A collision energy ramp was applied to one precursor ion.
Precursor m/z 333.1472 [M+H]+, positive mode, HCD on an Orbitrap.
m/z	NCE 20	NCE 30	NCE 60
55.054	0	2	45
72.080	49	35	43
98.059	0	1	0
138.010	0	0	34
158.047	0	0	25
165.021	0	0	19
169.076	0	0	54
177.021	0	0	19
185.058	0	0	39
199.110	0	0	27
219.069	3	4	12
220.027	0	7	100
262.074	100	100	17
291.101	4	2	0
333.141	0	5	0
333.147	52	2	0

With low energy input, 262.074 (C13H13ClN3O+) is the prominent product ion; with high energy input, 220.027 (C10H7ClN3O+) is.
{"fragments": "262.074 C13H13ClN3O+, 220.027 C10H7ClN3O+, 219.069 C12H12ClN2+, 199.110 C12H13N3+, 177.021 C9H6ClN2+, 169.076 C11H9N2+, 72.080 C4H10N+, 55.054 C4H7+", "formula": "C17H21ClN4O", "smiles": "CC1CN(C(=O)Nc2cnn(-c3ccccc3Cl)c2C(C)C)C1"}
